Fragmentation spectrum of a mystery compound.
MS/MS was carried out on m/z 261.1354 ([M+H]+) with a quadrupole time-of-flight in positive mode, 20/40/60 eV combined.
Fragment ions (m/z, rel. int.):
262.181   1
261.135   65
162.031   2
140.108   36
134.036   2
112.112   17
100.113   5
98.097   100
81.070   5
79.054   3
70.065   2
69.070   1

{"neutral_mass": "260.1273", "precursor_ion": "C13H17N4O2+", "fragments": "140.108 C8H14NO+, 112.112 C7H14N+, 100.113 C6H14N+, 98.097 C6H12N+, 81.070 C6H9+", "formula": "C13H16N4O2", "rdbe": "8", "groups": "amide; nitrile; pyrimidine", "name": "1-[2-(azepan-1-yl)-2-oxoethyl]-6-oxo-1,6-dihydropyrimidine-5-carbonitrile", "smiles": "C1CCCCCN1C(=O)Cn1cncc(C#N)c1=O"}
